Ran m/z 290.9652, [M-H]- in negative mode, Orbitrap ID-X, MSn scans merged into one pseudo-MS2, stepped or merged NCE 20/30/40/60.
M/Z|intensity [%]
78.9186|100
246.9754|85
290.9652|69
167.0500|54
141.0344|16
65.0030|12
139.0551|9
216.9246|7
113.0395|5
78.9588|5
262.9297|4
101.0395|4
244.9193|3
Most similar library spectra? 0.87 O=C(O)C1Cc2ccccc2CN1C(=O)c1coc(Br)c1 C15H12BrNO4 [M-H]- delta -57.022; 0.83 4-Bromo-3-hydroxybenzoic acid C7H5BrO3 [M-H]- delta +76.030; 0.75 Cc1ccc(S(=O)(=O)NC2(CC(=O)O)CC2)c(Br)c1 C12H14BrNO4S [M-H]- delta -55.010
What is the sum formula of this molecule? C13H9BrO3
Substructure-indicative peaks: 78.9186 = bromide
Ontology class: Benzene and substituted derivatives / Biphenyls and derivatives
Best-matching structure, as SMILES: O=C(O)c1cc(-c2ccccc2)cc(Br)c1O
Name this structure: 3-Bromo-5-phenylsalicylic acid
